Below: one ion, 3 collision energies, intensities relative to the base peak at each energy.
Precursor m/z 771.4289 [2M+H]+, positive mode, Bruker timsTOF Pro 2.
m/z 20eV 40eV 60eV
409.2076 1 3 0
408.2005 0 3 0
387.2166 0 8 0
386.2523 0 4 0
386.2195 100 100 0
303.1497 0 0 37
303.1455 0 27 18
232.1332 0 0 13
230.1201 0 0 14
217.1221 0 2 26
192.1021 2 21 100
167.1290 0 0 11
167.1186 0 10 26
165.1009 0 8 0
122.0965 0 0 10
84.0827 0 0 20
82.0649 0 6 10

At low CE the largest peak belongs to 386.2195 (C20H28N5O3+); by high CE, 192.1021 (C11H14NO2+) is largest.
Chemical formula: C20H27N5O3. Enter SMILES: COc1cc2c(cc1OC)CN(C(=O)c1nnn(C3CCNCC3)c1C)CC2.
